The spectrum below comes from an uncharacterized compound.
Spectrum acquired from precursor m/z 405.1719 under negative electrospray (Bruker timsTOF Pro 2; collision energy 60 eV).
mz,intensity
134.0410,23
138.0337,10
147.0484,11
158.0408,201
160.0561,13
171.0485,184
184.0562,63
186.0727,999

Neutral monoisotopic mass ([M-H]-): 405.1719 + 1.0073 = 406.1792 Da
Formula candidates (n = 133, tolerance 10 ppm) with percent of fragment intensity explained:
C16H20F2N10O +0.5 ppm, 100%
C20H29F3O3S +0.6 ppm, 100%
C21H22F4N4 +2.7 ppm, 100%
C23H23FN4O2 -3.3 ppm, 100%
Explained-intensity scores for C23H23FN4O2 and C21H22F4N4 are indistinguishable; the molecular formula is C23H23FN4O2 (-3.3 ppm, RDBE 14).
Given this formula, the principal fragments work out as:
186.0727 C12H9FN-, loss of C11H13N3O2
184.0562 C12H7FN-, loss of C11H15N3O2
171.0485 C11H6FN-, loss of C12H16N3O2
158.0408 C10H5FN-, loss of C13H17N3O2
Give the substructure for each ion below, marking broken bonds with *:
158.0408 *C=C(*)c1c[nH]c2cc(F)ccc12
The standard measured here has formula C23H23FN4O2 and structure NC(=O)NC(CC(=O)N1CC=C(c2c[nH]c3cc(F)ccc23)CC1)c1ccccc1.
